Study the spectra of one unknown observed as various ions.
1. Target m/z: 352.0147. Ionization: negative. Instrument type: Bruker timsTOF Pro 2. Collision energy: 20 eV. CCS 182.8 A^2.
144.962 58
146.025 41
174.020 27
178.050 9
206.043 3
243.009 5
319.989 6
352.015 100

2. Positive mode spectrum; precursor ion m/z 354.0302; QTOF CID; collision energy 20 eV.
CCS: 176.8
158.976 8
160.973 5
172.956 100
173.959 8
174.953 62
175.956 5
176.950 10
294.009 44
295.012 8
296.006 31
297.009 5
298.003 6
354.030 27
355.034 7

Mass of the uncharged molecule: 353.0220 from 352.0147 as [M-H]-; 353.0229 from 354.0302 as [M+H]+.
{"formula": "C16H13Cl2NO4", "fragments": "from the [M+H]+ precursor, 294.009 C14H10Cl2NO2+, 172.956 C7H3Cl2O+", "smiles": "COC(=O)COc1cccc(NC(=O)c2cc(Cl)ccc2Cl)c1"}
